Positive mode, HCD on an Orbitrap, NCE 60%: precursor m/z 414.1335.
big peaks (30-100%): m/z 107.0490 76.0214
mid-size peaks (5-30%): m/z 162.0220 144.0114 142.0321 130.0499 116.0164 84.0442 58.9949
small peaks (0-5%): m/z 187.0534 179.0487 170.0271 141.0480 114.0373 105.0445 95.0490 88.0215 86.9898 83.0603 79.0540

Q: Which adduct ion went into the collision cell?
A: [M+H]+
Q: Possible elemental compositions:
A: C14H23F3N5O2PS (0.0 ppm), C12H22Cl2FN9O2 (+1.1 ppm), C17H23N3O7S (+1.3 ppm); 90 CHNOPSFCl formulas within 5 ppm
Q: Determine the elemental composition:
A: C17H23N3O7S
Q: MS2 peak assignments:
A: 116.0164 C4H6NOS+, 107.0490 C7H7O+, 84.0442 C4H6NO+
Q: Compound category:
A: Organic acids and derivatives / Carboxylic acids and derivatives
Q: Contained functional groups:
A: carboxylic acid, amide, phenol, primary amine, thioether, benzene ring
Q: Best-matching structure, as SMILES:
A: C(SCc1ccc(O)cc1)C(NC(=O)CCC(N)C(=O)O)C(=O)NCC(=O)O
Q: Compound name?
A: S-(4-Hydroxybenzyl)glutathione
Q: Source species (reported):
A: Gastrodia elata
